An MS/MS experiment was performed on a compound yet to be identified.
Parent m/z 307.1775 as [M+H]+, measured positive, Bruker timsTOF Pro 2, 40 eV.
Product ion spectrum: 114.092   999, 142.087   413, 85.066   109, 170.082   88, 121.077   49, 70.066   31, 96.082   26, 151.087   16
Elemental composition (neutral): C15H22N4O3
Write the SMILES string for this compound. Cc1cnc(CCNC(=O)CN2CCCCC(O)C2=O)cn1
Exam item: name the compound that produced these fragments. 2-(3-hydroxy-2-oxoazepan-1-yl)-N-[2-(5-methylpyrazin-2-yl)ethyl]acetamide
